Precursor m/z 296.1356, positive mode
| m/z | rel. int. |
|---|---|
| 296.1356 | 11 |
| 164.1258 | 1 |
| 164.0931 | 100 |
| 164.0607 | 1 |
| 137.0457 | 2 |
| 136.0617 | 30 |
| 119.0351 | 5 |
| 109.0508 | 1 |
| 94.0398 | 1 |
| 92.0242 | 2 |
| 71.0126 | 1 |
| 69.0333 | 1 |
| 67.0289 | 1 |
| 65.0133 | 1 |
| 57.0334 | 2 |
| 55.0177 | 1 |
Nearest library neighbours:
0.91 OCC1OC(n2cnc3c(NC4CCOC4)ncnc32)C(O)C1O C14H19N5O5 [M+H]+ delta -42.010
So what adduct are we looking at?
[M+H]+
exact_mass_neutral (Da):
295.1281
Molecular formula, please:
C12H17N5O4
Report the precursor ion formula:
C12H18N5O4+
Annotate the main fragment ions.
164.0931 C7H10N5+, 136.0617 C5H6N5+, 119.0351 C5H3N4+
Name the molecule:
n6-ethyladenosine
Proposed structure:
CCNc1ncnc2c1ncn2C1OC(CO)C(O)C1O
Which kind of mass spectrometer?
Orbitrap ID-X, MSn scans merged into one pseudo-MS2
CE:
NCE 20/30/40/60 merged
